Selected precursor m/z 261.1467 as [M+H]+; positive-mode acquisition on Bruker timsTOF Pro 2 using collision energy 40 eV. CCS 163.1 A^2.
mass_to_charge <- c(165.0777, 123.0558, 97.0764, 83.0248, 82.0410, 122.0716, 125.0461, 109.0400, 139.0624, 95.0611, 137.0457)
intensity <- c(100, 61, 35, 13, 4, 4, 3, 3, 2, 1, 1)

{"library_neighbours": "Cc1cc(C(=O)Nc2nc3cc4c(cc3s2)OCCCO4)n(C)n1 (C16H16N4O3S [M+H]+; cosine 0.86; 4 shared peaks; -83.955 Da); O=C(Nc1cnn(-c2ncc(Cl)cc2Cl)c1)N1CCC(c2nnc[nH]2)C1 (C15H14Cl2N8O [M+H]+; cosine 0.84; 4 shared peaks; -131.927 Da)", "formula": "C12H16N6O", "fragments": "165.0777 C7H9N4O+; 123.0558 C6H7N2O+; 122.0716 C6H8N3+; 97.0764 C5H9N2+; 82.0410 C3H4N3+", "groups": "amide, pyrazole", "name": "N-(5-cyclopropyl-4-methyl-4H-1,2,4-triazol-3-yl)-1,3-dimethyl-1H-pyrazole-5-carboxamide", "smiles": "Cc1cc(C(=O)Nc2nnc(C3CC3)n2C)n(C)n1"}
